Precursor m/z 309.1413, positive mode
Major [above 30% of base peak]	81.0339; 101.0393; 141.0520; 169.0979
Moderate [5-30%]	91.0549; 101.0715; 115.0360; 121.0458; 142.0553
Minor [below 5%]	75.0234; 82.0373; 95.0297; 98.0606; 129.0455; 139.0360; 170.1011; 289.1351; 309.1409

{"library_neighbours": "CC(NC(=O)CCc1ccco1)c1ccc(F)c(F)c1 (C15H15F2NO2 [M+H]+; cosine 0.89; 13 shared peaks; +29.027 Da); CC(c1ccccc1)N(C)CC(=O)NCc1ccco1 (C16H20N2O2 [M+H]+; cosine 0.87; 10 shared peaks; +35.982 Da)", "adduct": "[M+H]+", "candidate_formulas": "C16H18F2N2O2 (+1.3 ppm), C19H20N2S (-2.3 ppm), C14H23F2O3P (-4.1 ppm); 33 CHNOPSFCl formulas within 10 ppm", "formula": "C16H18F2N2O2", "fragments": "169.0979 C8H13N2O2+; 141.0520 C8H7F2+; 139.0360 C8H5F2+; 115.0360 C6H5F2+; 101.0715 C4H9N2O+; 98.0606 C5H8NO+; 81.0339 C5H5O+; 75.0234 C6H3+", "smiles": "CC(c1ccc(F)c(F)c1)N(C)CC(=O)NCc1ccco1", "instrument": "Bruker timsTOF Pro 2", "collision_energy": "stepped 20/40/60 eV", "ccs": "170.7"}
